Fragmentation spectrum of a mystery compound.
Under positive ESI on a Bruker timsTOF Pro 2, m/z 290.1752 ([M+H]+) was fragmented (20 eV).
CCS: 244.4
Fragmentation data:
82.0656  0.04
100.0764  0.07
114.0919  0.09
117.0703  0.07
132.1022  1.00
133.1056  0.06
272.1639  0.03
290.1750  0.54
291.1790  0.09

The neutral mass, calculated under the [M+H]+ assumption, is 290.1752 - 1.0073 = 289.1679 Da.
Elemental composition C17H23NO3 (+0.4 ppm, RDBE 7), picked from 12 formulas within 10 ppm.
Major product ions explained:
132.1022 C6H14NO2+, loss of C11H10O
117.0703 C9H9+, loss of C8H15NO3
114.0919 C6H12NO+, loss of C11H12O2
100.0764 C5H10NO+, loss of C12H14O2
82.0656 C5H8N+, loss of C12H16O3
Portions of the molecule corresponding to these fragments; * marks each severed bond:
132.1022 *N1CC(OC)CC1CO
117.0703 *CC=Cc1ccccc1
114.0919 *CC1CC(OC)CN1*
It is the C17H23NO3 compound drawn as COC1CC(CO)N(C(=O)CCC=Cc2ccccc2)C1.
